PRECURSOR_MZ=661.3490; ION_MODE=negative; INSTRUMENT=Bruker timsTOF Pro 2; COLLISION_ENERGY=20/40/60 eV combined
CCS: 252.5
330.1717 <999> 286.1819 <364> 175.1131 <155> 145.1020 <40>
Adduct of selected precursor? [2M-H]-. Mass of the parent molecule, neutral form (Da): 331.1784. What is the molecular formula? C19H25NO4. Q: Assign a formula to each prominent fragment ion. 330.1717 C19H24NO4-; 286.1819 C18H24NO2-; 175.1131 C12H15O-; 145.1020 C11H13-. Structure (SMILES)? Cc1ccccc1C1(C(=O)N2CCCC2CC(=O)O)CCOCC1.
